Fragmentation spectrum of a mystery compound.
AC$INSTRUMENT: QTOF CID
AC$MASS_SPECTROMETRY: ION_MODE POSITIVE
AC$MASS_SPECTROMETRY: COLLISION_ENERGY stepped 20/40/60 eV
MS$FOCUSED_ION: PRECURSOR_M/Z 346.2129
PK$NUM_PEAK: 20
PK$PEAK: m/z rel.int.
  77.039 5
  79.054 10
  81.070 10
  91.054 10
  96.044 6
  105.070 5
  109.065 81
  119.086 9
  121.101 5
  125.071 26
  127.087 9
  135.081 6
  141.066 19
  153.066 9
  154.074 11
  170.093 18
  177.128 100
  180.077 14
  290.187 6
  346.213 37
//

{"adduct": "[M+H]+", "neutral_mass": "345.2052", "precursor_ion": "C19H28N3O3+", "fragments": "180.077 C8H10N3O2+; 177.128 C12H17O+; 170.093 C7H12N3O2+; 154.074 C7H10N2O2+; 141.066 C6H9N2O2+; 125.071 C6H9N2O+; 109.065 C7H9O+; 81.070 C6H9+", "formula": "C19H27N3O3", "rdbe": "8", "groups": "tertiary amine, furan, pyrimidine", "smiles": "CCc1ccc(C2CCCCCN2Cc2cc(=O)n(C)c(=O)n2C)o1"}
